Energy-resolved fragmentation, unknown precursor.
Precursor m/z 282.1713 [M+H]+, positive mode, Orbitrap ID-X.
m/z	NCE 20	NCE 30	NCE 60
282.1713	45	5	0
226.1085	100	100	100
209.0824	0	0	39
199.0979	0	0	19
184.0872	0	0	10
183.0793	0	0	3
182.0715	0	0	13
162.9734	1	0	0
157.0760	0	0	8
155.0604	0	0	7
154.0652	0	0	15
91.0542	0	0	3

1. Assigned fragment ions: 226.1085 C12H12N5+, 209.0824 C12H9N4+
2. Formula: C16H19N5
3. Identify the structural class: Azoles / Pyrazoles
4. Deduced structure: Cc1ccc(-c2nn(C(C)(C)C)c3ncnc(N)c23)cc1
